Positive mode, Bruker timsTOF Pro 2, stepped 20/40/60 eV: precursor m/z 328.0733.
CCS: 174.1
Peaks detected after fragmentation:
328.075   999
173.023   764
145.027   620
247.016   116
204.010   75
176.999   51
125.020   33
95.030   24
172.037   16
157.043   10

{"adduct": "[M+H]+", "formula": "C14H12F3N3OS", "smiles": "CC1(c2nsc(NC(=O)c3ccc(C(F)F)c(F)c3)n2)CC1"}
